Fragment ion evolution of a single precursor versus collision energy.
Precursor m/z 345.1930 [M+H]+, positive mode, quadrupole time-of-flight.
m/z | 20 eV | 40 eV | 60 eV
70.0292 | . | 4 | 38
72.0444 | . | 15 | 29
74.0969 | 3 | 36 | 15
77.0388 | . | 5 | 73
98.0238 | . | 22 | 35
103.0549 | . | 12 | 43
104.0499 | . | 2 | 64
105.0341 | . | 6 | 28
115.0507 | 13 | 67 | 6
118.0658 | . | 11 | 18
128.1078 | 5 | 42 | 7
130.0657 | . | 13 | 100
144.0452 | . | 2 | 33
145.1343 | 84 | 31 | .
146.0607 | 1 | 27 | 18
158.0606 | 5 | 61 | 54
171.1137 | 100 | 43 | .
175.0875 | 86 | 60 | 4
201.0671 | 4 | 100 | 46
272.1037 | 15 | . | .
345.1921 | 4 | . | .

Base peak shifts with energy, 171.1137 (C8H15N2O2+) first, then 130.0657 (C9H8N+) at the top of the ramp.
Q: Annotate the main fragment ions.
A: 272.1037 C14H14N3O3+, 201.0671 C11H9N2O2+, 175.0875 C10H11N2O+, 171.1137 C8H15N2O2+, 158.0606 C10H8NO+, 146.0607 C9H8NO+, 145.1343 C7H17N2O+, 144.0452 C9H6NO+
Q: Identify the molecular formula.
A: C18H24N4O3
Q: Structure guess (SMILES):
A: n1oc(CNC(=O)NCCC(=O)NC(C)CC)cc1-c1ccccc1
